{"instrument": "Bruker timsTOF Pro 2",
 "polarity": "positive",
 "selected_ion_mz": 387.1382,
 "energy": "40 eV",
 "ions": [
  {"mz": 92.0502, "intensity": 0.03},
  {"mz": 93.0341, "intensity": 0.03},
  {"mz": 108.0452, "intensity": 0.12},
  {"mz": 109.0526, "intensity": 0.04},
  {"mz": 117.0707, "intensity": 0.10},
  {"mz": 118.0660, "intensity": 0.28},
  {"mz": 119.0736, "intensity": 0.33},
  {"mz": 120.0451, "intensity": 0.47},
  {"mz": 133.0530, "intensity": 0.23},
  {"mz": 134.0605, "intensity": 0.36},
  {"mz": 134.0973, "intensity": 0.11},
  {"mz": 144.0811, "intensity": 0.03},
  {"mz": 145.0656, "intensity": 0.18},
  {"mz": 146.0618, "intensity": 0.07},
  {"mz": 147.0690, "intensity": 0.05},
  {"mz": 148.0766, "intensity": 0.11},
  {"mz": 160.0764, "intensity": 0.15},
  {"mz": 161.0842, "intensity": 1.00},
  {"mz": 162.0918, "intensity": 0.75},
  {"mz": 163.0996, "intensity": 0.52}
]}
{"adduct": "[M+H]+", "precursor_ion": "C20H23N2O4S+", "fragments": "163.0996 C10H13NO+; 162.0918 C10H12NO+; 161.0842 C10H11NO+", "formula": "C20H22N2O4S", "smiles": "CCC1CN(S(=O)(=O)c2ccc3c(c2)CCN3C(C)=O)c2ccccc2O1"}
